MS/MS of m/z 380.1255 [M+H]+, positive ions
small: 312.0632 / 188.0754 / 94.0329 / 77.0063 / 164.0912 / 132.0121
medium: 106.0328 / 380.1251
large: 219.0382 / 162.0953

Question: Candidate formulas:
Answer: C15H20F3N3O3S (+1.3 ppm), C14H22ClF4NO4 (+2.3 ppm), C10H24ClF2N7S2 (-2.4 ppm), C12H22Cl2F3N5O (+7.6 ppm); 125 CHNOPSFCl formulas within 10 ppm
Question: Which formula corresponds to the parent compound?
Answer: C15H20F3N3O3S
Question: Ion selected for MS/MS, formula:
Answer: C15H21F3N3O3S+
Question: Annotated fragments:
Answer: 312.0632 C10H13F3N3O3S+, 162.0953 C7H16NOS+, 106.0328 C3H8NOS+
Question: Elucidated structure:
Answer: C1(C)(C)CCN(C(=O)Nc2ccc(OCC(F)(F)F)nc2)CCS1=O
Question: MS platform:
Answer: Bruker timsTOF Pro 2
Question: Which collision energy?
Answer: 20 eV
Question: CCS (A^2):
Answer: 186.4
